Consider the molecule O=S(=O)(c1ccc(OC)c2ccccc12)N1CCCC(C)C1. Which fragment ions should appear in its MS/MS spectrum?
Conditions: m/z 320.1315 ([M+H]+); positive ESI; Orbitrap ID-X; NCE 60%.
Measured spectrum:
175.0751 (99), 173.0594 (100), 157.0644 (25, C11H9O+), 155.0598 (20), 145.0643 (50, C10H9O+), 142.0409 (27, C10H6O+), 128.0616 (15, C10H8+), 98.0960 (13, C6H12N+)
